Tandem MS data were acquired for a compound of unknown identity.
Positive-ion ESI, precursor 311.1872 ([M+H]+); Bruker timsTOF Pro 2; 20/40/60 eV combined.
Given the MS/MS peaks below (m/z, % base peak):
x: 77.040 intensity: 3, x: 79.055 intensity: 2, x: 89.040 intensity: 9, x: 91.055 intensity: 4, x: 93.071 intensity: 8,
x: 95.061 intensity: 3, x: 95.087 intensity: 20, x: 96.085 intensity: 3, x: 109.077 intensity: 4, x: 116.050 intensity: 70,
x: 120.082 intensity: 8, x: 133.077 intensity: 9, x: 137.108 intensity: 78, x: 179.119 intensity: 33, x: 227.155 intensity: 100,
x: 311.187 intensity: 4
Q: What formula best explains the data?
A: C18H22N4O
Q: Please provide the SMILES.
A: Cc1nc(C2(NCc3ccc(C#N)cc3)CCCCCC2)no1
